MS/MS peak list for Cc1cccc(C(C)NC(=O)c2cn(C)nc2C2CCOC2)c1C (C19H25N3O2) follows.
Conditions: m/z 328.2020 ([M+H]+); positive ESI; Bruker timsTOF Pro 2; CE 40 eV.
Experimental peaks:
over 30%: 133.1016 | 5 to 30%: 105.0702; 123.0924; 131.0861; 133.0766; 151.0870; 179.0824 | up to 5%: 91.0547; 92.0499; 115.0546; 117.0705; 123.0556
Ion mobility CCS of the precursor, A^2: 180.9
